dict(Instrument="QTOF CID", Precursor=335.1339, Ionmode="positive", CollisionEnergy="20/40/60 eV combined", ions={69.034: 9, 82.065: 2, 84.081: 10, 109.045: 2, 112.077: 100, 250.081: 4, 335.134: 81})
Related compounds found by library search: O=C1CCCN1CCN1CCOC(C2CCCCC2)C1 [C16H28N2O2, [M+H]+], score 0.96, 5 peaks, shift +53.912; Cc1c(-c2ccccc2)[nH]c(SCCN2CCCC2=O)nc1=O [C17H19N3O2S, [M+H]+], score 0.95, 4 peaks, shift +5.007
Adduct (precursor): [M+H]+
Formula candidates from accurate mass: C16H19FN4OS (+0.8 ppm), C13H23N2O6P (-8.2 ppm), C16H24F2OS2 (+8.9 ppm), C8H20F2N6O4S (+9.4 ppm); 63 CHNOPSFCl formulas within 10 ppm
MolecularFormula: C16H19FN4OS
MS2 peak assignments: 250.081 C12H13FN3S+, 112.077 C6H10NO+, 84.081 C5H10N+, 69.034 C4H5O+
Interpret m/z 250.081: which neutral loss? C4H7NO
Structure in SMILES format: CN(CCN1CCCC1=O)c1nnc(Cc2ccc(F)cc2)s1
